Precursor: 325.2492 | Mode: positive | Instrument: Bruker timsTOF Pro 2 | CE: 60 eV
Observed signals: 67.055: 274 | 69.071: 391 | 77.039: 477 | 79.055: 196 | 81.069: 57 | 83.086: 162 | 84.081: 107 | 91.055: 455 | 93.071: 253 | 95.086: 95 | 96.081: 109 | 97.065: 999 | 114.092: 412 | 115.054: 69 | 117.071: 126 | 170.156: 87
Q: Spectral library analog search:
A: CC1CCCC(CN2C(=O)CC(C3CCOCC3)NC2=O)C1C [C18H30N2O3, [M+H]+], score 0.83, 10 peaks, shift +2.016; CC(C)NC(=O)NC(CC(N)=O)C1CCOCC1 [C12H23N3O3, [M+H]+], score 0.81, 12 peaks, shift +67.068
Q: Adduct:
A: [M+H]+
Q: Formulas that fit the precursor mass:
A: C18H32N2O3 (+1.9 ppm), C13H33ClN6O (+4.6 ppm), C16H29FN6 (-5.7 ppm); 12 CHNOPSFCl formulas within 10 ppm
Q: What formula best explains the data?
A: C18H32N2O3
Q: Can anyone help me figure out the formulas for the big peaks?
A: 97.065 C6H9O+; 91.055 C7H7+; 77.039 C6H5+
Q: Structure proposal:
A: CC1(C)CCCC(CC(=O)NC(CC(N)=O)C2CCOCC2)C1
